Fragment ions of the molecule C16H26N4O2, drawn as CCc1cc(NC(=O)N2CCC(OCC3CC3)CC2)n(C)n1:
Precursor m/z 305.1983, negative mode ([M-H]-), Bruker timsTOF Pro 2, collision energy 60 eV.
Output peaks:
Large [over 30%]: 135.044 [C8H7O2-] 109.064 [C7H9O-] 120.019 [C5H2N3O-] 69.035 [C4H5O-] 124.088 [C6H10N3-]
Medium [5 to 30%]: 94.041 [C4H4N3-] 121.027 [C7H5O2-] 122.072 [C6H8N3-] 150.066 [C7H8N3O-] 95.062 [C5H7N2-] 71.049 [C4H7O-]
Small [up to 5%]: 134.034 [C6H4N3O-]
Ion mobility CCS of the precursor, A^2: 189.3
